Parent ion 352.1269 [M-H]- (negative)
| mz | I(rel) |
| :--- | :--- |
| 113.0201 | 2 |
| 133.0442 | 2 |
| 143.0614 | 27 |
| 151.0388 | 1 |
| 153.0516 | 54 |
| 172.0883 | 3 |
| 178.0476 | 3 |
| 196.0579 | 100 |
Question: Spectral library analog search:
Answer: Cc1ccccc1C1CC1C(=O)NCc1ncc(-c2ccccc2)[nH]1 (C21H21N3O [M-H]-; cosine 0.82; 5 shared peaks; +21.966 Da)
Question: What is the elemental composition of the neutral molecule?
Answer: C20H17F2N3O
Question: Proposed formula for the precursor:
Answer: C20H16F2N3O-
Question: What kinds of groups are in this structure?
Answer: amide, benzene ring, imidazole, aryl fluoride
Question: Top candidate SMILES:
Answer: O=C(NCc1ncc(-c2ccccc2)[nH]1)C1CC1c1ccc(F)c(F)c1
Question: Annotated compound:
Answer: 2-(3,4-difluorophenyl)-N-[(5-phenyl-1H-imidazol-2-yl)methyl]cyclopropane-1-carboxamide
Question: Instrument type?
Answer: Bruker timsTOF Pro 2
Question: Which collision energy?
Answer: 40 eV
Question: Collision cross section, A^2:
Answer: 191.5
